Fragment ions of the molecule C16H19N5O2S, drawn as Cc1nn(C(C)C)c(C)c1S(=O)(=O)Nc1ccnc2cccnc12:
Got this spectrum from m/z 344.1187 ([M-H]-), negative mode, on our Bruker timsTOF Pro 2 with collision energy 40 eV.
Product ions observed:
77.965 9
94.055 9
95.062 15
142.041 6
143.048 20
144.057 100
158.015 29
206.003 7
221.082 8
301.063 18
302.071 40
344.118 29
